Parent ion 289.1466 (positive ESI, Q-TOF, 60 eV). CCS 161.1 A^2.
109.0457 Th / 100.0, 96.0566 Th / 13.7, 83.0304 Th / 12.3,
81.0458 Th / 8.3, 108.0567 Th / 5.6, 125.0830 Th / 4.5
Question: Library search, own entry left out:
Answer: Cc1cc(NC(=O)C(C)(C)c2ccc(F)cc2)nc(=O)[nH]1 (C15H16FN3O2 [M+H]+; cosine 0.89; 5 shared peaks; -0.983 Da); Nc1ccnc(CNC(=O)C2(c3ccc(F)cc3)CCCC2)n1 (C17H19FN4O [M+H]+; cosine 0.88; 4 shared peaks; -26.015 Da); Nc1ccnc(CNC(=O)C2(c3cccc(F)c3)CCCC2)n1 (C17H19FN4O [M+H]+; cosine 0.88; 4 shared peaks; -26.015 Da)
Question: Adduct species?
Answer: [M+H]+
Question: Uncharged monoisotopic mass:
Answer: 288.1386
Question: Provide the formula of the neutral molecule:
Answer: C15H17FN4O
Question: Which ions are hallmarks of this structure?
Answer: 109.0457 = fluorobenzyl
Question: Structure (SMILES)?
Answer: CC(Cc1cccc(F)c1)C(=O)NCc1nccc(N)n1
